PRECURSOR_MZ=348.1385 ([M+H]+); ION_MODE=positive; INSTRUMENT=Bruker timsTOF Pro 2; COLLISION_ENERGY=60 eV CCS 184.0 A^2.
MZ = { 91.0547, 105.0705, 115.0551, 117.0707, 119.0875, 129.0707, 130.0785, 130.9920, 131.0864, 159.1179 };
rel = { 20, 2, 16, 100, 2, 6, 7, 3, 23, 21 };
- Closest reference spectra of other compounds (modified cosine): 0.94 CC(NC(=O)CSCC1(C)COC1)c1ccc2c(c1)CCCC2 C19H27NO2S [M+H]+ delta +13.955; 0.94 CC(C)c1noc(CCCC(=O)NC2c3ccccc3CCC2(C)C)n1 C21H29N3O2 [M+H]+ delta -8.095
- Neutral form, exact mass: 347.1304
- Candidate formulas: C25H17NO (+0.6 ppm), C17H21N3O3S (+2.5 ppm), C13H25F3NO2PS (+4.8 ppm); 73 CHNOPSFCl formulas within 10 ppm
- Which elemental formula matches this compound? C17H21N3O3S
- Annotate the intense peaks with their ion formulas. 159.1179 C12H15+; 131.0864 C10H11+; 130.9920 C3H3N2O2S+; 130.0785 C10H10+; 129.0707 C10H9+; 117.0707 C9H9+; 115.0551 C9H7+; 91.0547 C7H7+
- Key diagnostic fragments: 91.0547 = benzyl/tropylium
- Annotation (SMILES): N(C(=O)CS(=O)(=O)c1ncc[nH]1)C(C)c1ccc2c(c1)CCCC2
